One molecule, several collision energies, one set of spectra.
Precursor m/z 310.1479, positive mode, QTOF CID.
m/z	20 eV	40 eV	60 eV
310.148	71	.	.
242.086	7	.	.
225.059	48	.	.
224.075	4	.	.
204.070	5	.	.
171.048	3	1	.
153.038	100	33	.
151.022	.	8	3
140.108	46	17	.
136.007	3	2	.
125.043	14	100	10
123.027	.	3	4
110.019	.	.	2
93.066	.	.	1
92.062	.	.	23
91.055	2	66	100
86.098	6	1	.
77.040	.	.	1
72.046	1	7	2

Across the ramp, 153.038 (C8H9OS+) is the base peak at the low end and 91.055 (C7H7+) at the high end.
ADDUCT	[M+H]+
FRAGMENTS	225.059 C11H13O3S+, 153.038 C8H9OS+, 140.108 C8H14NO+, 125.043 C7H9S+, 91.055 C7H7+
FORMULA	C16H23NO3S
NAME	N-cyclopentyl-3-(2,4-dimethylbenzenesulfonyl)propanamide
SMILES	Cc1ccc(S(=O)(=O)CCC(=O)NC2CCCC2)c(C)c1
